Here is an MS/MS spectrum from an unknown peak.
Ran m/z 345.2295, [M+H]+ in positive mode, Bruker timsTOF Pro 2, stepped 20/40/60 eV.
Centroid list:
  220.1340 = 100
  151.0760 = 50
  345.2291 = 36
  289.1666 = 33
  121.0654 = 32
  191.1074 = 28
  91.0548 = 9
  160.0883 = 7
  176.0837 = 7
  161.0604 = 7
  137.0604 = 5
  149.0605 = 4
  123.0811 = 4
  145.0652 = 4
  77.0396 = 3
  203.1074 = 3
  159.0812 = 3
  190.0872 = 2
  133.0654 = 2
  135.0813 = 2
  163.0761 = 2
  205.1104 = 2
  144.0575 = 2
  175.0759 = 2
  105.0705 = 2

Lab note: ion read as [M+H]+, so M = 345.2295 - 1.0073 = 344.2222 Da.
Taking C19H28N4O2 from the 22 candidates at 10 ppm (+2.9 ppm error, RDBE 8).
Taking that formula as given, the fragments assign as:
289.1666 C15H21N4O2+, loss of butene (C4H8)
220.1340 C13H18NO2+, loss of C6H11N3
191.1074 C12H15O2+, loss of C7H14N4
151.0760 C9H11O2+, loss of C10H18N4
121.0654 C8H9O+, loss of C11H20N4O
Substructures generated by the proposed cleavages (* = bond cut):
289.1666 *n1ncnc1CN1CCCC1c1cc(OC)ccc1OC
220.1340 *CN1CCCC1c1cc(OC)ccc1OC
191.1074 *CCCC(*)c1cc(OC)ccc1OC
151.0760 *C(*)c1cc(OC)ccc1OC
Compound: COc1ccc(OC)c(C2CCCN2Cc2ncnn2C(C)(C)C)c1; Formula: C19H28N4O2
